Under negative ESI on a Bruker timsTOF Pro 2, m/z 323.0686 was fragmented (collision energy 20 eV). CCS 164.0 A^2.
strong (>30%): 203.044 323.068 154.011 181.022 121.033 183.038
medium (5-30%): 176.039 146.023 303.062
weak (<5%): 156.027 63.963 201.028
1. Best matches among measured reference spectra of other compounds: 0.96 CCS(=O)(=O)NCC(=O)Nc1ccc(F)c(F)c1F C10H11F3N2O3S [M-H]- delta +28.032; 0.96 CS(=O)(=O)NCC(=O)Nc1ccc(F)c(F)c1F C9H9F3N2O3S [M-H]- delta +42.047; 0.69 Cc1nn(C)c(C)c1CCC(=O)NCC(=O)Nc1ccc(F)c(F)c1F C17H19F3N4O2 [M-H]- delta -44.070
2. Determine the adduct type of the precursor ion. [M-H]-
3. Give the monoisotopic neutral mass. 324.0755
4. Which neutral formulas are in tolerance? C13H19F2O3PS (-0.6 ppm), C12H15F3N2O3S (+1.0 ppm), C23H10F2 (+2.5 ppm), C14H13F5O3 (-8.1 ppm); 85 CHNOPSFCl formulas within 10 ppm
5. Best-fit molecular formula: C12H15F3N2O3S
6. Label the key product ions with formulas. 303.062 C12H13F2N2O3S-, 203.044 C8H6F3N2O-, 181.022 C8H3F2N2O-, 176.039 C6H10NO3S-, 154.011 C7H2F2NO-, 146.023 C6H3F3N-, 121.033 C4H9O2S-
7. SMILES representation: CCCCS(=O)(=O)NCC(=O)Nc1ccc(F)c(F)c1F
8. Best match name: 2-(butane-1-sulfonamido)-N-(2,3,4-trifluorophenyl)acetamide
